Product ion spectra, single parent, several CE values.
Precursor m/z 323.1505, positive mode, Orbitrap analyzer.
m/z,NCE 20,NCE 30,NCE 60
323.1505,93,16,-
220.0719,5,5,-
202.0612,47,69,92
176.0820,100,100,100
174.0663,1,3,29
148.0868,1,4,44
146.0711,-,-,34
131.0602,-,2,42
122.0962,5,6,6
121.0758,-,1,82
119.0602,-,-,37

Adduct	[M+H]+
Fragments	202.0612 C10H8N3O2+; 176.0820 C9H10N3O+; 174.0663 C9H8N3O+; 148.0868 C8H10N3+; 146.0711 C8H8N3+; 131.0602 C8H7N2+; 121.0758 C7H9N2+; 119.0602 C7H7N2+
Formula	C18H18N4O2
Smiles	Cc1cccc(NC(=O)Nc2c(C)nc3ccccn3c2=O)c1C
